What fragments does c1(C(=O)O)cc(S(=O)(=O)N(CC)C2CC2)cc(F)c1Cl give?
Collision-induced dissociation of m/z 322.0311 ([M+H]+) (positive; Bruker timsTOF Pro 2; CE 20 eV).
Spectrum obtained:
322.0301 / 9
85.0887 / 89
84.0809 / 100
70.0651 / 70
